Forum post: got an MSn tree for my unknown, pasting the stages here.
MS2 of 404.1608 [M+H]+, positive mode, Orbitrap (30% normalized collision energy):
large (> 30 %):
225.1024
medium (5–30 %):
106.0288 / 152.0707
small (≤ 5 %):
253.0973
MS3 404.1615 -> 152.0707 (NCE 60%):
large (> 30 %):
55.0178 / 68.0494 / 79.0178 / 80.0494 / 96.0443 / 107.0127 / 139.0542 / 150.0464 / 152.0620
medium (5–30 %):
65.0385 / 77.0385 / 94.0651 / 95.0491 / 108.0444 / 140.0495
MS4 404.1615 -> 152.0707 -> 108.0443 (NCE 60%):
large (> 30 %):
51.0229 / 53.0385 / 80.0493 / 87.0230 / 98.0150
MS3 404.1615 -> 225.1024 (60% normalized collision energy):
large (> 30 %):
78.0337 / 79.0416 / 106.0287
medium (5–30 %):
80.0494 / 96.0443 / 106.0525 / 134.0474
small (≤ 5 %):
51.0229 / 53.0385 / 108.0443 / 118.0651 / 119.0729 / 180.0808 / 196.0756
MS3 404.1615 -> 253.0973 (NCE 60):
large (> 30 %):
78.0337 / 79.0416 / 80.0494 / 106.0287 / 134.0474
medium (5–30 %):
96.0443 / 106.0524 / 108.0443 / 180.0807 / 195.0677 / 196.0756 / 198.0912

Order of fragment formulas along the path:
C23H22N3O4+ -(C15H12N2O2)-> C8H10NO2+ -(C2H4O)-> C6H6NO+
C23H22N3O4+ -(C9H9NO3)-> C14H13N2O+
C23H22N3O4+ -(C8H9NO2)-> C15H13N2O2+
{"formula": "C23H21N3O4", "smiles": "O=C(NC(Cc1ccccc1)C(=O)Nc1ccc2c(c1)OCCO2)c1cccnc1"}
